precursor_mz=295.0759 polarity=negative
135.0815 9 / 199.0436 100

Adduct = [M-H]-
Formula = C13H16N2O4S
Fragments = 199.0436 C9H11O3S-, 135.0815 C9H11O-
Smiles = COc1c(C)cc(C)cc1S(=O)(=O)Nc1cnoc1C
Name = 2-methoxy-3,5-dimethyl-N-(5-methyl-1,2-oxazol-4-yl)benzene-1-sulfonamide
Instrument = Bruker timsTOF Pro 2
Collision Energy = 20 eV
Ccs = 165.3
